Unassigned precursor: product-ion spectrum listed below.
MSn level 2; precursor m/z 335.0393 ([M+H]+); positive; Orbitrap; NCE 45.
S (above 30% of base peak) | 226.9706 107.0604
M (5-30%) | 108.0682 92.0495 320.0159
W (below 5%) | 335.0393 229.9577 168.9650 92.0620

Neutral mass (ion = [M+H]+): 335.0393 - 1.0073 = 334.0320 Da.
Elemental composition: C15H15BrN2O2, +1.0 ppm, RDBE 9.
Fragment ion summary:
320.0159 C14H13BrN2O2+, loss of a methyl radical (CH3)
226.9706 C9H8BrO2+, loss of C6H8N2
108.0682 C6H8N2+, loss of C9H8BrO2
107.0604 C6H7N2+, loss of C9H9BrO2
92.0495 C6H6N+, loss of C9H10BrNO2
The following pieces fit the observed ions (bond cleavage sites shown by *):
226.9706 *C(=O)c1cc(Br)cc(C)c1OC
108.0682 *NCc1cccnc1
107.0604 *NCc1cccnc1
92.0495 *Cc1cccnc1
The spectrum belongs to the C15H15BrN2O2 compound COc1c(C)cc(Br)cc1C(=O)NCc1cccnc1.
